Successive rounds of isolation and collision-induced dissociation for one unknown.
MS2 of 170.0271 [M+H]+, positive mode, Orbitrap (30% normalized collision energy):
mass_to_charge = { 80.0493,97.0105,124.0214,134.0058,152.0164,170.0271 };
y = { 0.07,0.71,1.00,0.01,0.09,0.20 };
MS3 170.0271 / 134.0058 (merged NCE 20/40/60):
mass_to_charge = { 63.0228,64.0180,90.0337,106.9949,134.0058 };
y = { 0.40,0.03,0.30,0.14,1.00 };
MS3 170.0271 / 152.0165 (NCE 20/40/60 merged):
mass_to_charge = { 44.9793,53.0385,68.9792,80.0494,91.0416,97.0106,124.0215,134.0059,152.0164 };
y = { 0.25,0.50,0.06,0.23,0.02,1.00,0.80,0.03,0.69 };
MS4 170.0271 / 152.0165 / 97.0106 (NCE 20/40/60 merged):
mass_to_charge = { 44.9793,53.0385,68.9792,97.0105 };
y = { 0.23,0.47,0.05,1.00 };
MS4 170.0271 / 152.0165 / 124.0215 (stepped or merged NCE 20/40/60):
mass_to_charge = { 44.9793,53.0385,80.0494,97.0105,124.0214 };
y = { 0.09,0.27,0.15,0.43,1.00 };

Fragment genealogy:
C7H8NO2S+, minus H4O2 gives C7H4NS+
C7H8NO2S+, minus H2O gives C7H6NOS+, minus C2HNO gives C5H5S+
C7H8NO2S+, minus H2O gives C7H6NOS+, minus CO gives C6H6NS+
Question: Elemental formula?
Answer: C7H7NO2S
Question: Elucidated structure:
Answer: O=C(O)c1ncsc1C1CC1
